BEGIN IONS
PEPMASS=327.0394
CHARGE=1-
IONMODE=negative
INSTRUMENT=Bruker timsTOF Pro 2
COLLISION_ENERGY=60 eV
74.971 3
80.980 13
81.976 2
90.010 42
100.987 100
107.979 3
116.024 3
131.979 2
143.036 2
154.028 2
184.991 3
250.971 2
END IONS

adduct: [M-H]-
formula: C12H13FN4O2S2
smiles: CC(C)(C)n1cc(C#N)c(NS(=O)(=O)c2sccc2F)n1
name: N-(1-tert-butyl-4-cyano-1H-pyrazol-3-yl)-3-fluorothiophene-2-sulfonamide
